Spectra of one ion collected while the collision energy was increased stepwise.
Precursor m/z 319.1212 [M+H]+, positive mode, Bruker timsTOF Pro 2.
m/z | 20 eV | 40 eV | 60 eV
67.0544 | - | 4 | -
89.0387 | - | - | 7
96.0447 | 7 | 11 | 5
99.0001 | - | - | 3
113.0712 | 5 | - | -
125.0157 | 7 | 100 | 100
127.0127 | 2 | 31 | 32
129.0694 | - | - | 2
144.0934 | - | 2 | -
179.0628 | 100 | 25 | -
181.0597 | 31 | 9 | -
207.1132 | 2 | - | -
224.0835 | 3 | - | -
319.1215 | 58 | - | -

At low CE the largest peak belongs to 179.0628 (C11H12Cl+); by high CE, 125.0157 (C7H6Cl+) is largest.
1. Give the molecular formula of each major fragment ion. 179.0628 C11H12Cl+; 125.0157 C7H6Cl+; 96.0447 C5H6NO+
2. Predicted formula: C17H19ClN2O2
3. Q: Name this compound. 1-(4-chlorophenyl)-N-[(3-methyl-1,2-oxazol-5-yl)methyl]cyclopentane-1-carboxamide
4. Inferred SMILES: Cc1cc(CNC(=O)C2(c3ccc(Cl)cc3)CCCC2)on1
